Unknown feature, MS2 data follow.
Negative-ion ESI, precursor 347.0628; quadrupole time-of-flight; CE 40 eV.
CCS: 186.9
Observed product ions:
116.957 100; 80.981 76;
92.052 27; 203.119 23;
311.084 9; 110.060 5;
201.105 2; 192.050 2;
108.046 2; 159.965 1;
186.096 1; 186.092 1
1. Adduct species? [M-H]-
2. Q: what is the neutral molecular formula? C17H17ClN2O2S
3. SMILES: O=C(Nc1ccccc1)C1CCN(C(=O)c2ccc(Cl)s2)CC1
